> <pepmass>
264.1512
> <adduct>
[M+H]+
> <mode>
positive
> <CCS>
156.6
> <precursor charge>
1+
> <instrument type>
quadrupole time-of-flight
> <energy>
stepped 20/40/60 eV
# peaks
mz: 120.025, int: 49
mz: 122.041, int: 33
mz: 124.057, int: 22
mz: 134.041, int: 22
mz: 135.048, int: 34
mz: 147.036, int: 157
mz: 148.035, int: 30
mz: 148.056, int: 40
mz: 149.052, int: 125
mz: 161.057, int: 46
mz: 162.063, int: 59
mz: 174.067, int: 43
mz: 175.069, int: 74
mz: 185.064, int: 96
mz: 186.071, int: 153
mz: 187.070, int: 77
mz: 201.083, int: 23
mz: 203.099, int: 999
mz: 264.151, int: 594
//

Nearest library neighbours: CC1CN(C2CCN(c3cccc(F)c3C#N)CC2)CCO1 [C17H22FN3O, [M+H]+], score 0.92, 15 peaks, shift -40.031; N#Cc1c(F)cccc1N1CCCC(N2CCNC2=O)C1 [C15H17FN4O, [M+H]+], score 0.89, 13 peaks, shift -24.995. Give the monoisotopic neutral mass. 263.1434. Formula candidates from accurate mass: C14H18FN3O (+2.0 ppm), C12H23FNO2P (-4.3 ppm), C17H17N3 (+6.4 ppm), C7H15F2N9 (+7.9 ppm); 10 CHNOPSFCl formulas within 10 ppm. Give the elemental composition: C14H18FN3O. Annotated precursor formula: C14H19FN3O+. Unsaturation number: 7. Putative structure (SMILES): N#Cc1cc(F)ccc1N1CCC(NCCO)CC1. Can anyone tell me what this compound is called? 5-fluoro-2-{4-[(2-hydroxyethyl)amino]piperidin-1-yl}benzonitrile.
